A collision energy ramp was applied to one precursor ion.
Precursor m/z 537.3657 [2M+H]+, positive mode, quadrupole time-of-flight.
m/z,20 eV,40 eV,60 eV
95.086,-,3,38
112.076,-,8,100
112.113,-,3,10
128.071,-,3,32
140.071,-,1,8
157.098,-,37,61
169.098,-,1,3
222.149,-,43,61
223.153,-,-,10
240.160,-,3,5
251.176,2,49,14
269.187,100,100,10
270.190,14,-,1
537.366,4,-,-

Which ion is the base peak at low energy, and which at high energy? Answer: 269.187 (C14H25N2O3+) and 112.076 (C6H10NO+), respectively.
Annotated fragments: 269.187 C14H25N2O3+, 251.176 C14H23N2O2+, 222.149 C13H20NO2+, 157.098 C7H13N2O2+, 128.071 C6H10NO2+, 112.076 C6H10NO+, 95.086 C7H11+
Molecular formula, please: C14H24N2O3
Can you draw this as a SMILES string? CC1(C(=O)NCC2(CO)CCCC2)CCC(=O)NC1
